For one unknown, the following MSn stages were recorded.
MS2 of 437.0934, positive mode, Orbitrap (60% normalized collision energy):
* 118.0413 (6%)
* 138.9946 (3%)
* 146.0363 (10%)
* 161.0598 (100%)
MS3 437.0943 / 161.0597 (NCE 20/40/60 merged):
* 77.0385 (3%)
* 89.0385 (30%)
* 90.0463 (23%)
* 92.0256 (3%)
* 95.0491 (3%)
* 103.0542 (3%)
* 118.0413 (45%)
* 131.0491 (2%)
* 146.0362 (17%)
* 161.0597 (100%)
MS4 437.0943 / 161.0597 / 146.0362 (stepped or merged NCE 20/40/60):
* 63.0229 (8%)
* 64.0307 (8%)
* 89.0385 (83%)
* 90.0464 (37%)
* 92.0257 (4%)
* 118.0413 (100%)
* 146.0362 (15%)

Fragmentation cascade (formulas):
C20H22ClN2O5S+, minus C10H13ClN2O3S gives C10H9O2+, minus CH3 gives C9H6O2+
adduct: [M+NH4]+
formula: C20H18ClNO5S
smiles: COc1cccc2cc(CNC(=O)C3(S(=O)(=O)c4ccc(Cl)cc4)CC3)oc12
